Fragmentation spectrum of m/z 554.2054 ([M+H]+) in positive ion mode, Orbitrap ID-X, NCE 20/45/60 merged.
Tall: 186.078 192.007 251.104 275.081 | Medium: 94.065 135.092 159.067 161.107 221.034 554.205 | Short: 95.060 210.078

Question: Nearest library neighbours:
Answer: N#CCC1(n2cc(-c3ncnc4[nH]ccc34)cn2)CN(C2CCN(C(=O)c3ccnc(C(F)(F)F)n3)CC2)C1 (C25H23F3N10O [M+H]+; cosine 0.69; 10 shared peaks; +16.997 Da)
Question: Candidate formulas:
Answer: C23H24F5N9O2 (+1.5 ppm), C19H32F5N5O6S (-2.2 ppm), C28H27ClF3N7 (+2.3 ppm), C26H23F4N9O (+3.5 ppm), C17H34F2N5O11P (+3.7 ppm); 230 CHNOPSFCl formulas within 5 ppm
Question: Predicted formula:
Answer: C26H23F4N9O
Question: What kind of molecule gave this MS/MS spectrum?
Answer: Organoheterocyclic compounds > Pyridines and derivatives > Pyridinecarboxylic acids and derivatives
Question: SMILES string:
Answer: N#CCC1(n2cc(-c3ncnc4[nH]ccc34)cn2)CN(C2CCN(C(=O)c3ccnc(C(F)(F)F)c3F)CC2)C1
Question: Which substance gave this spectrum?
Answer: Itacitinib
